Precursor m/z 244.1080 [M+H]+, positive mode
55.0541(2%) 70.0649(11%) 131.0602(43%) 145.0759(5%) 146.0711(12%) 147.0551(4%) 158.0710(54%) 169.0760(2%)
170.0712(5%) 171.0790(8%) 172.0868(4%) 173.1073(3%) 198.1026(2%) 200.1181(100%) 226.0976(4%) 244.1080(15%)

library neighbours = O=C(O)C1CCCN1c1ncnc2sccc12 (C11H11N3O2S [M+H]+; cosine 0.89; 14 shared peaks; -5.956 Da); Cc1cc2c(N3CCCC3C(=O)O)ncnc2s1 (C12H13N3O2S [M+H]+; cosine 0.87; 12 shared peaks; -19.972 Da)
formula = C13H13N3O2
precursor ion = C13H14N3O2+
fragments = 200.1181 C12H14N3+, 158.0710 C9H8N3+, 131.0602 C8H7N2+
diagnostic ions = 70.0649 = pyrrolinium (proline/pyrrolidine immonium)
smiles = O=C(O)C1CCCN1c1ncnc2ccccc12
instrument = Orbitrap ID-X
collision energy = NCE 45
